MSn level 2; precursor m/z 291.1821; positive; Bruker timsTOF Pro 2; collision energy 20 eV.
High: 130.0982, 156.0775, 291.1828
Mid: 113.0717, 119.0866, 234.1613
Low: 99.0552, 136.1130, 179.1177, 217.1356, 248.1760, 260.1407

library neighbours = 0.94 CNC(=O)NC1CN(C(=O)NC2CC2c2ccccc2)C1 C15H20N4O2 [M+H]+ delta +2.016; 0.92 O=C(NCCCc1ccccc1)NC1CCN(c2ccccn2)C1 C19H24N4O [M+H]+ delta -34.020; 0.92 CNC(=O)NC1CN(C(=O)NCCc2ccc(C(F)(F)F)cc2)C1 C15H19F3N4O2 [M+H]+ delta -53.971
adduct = [M+H]+
formula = C15H22N4O2
groups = urea, benzene ring
smiles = CNC(=O)NC1CN(C(=O)NCCc2cccc(C)c2)C1
name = 3-[(methylcarbamoyl)amino]-N-[2-(3-methylphenyl)ethyl]azetidine-1-carboxamide
